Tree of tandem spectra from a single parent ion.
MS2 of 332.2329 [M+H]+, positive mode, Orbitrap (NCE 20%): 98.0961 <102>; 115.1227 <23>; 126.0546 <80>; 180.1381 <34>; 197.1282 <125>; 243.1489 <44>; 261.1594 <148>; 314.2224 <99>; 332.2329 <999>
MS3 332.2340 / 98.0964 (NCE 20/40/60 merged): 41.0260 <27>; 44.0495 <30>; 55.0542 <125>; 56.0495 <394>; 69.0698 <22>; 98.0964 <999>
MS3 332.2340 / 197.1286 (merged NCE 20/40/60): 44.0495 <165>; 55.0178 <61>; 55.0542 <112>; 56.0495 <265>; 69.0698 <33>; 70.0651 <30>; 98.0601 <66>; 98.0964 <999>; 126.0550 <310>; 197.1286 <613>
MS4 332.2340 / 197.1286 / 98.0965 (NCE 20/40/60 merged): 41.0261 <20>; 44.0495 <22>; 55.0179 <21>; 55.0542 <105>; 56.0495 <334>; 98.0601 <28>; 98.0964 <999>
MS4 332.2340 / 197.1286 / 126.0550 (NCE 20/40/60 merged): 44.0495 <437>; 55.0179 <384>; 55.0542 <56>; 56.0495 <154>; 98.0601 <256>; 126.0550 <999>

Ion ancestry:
C19H30N3O2+, minus C13H18N2O2 gives C6H12N+
C19H30N3O2+, minus C9H13N gives C10H17N2O2+, minus C4H5NO2 gives C6H12N+
C19H30N3O2+, minus C9H13N gives C10H17N2O2+, minus C4H9N gives C6H8NO2+
Q: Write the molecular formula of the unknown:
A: C19H29N3O2
Q: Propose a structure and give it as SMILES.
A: CC(C)c1ccc(NC(=O)CCC(=O)NCCN2CCCC2)cc1
Q: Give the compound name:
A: N~1~-(4-isopropylphenyl)-N~4~-[2-(1-pyrrolidinyl)ethyl]succinamide
